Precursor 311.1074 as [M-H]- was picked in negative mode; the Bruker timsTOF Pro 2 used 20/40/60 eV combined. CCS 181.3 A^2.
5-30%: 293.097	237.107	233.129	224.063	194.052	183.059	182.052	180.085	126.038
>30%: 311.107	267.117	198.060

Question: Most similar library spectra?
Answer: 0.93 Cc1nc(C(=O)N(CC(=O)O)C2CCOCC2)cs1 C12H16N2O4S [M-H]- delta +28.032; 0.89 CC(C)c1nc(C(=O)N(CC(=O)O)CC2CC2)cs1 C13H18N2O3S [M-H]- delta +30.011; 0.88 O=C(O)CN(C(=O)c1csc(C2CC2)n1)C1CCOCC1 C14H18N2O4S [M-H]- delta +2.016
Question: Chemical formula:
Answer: C14H20N2O4S
Question: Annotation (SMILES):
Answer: CC(C)c1nc(C(=O)N(CC(=O)O)C2CCOCC2)cs1
